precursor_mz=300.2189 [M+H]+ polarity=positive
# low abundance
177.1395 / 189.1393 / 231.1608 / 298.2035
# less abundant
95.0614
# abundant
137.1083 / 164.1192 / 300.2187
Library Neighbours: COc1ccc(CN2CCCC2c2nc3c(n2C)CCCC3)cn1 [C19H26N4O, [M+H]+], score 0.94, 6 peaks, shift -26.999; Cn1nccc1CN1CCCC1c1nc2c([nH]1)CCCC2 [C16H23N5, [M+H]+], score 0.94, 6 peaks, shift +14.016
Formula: C17H25N5
Fragments: 189.1393 C12H17N2+; 164.1192 C9H14N3+; 137.1083 C8H13N2+; 95.0614 C5H7N2+
Name: 1-methyl-2-{1-[(1-methyl-1H-pyrazol-5-yl)methyl]pyrrolidin-2-yl}-4,5,6,7-tetrahydro-1H-1,3-benzodiazole
Smiles: C1CCCc2nc(C3CCCN3Cc3ccnn3C)n(C)c21
Instrument: Bruker timsTOF Pro 2
Collision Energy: 20 eV
Ccs: 165.8
